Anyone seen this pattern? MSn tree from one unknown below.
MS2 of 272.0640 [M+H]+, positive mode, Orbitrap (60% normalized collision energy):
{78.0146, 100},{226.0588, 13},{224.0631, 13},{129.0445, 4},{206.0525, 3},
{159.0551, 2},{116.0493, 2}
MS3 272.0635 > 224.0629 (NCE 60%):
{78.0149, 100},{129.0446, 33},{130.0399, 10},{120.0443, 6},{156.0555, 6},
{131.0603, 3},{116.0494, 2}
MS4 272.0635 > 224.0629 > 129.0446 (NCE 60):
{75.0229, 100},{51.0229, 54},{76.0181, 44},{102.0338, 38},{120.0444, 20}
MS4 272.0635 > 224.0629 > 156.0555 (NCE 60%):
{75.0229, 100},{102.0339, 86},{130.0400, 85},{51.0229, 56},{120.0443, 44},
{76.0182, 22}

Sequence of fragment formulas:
C11H9F3N3O2+ -(CHFO)-> C10H8F2N3O+ -(C2H3F2NO)-> C8H5N2+
C11H9F3N3O2+ -(CHFO)-> C10H8F2N3O+ -(CH2F2O)-> C9H6N3+
Q: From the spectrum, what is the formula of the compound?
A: C11H8F3N3O2
Q: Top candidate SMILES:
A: O=C(O)CNc1nc(C(F)(F)F)nc2ccccc12
Q: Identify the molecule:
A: 2-{[2-(trifluoromethyl)quinazolin-4-yl]amino}acetic acid
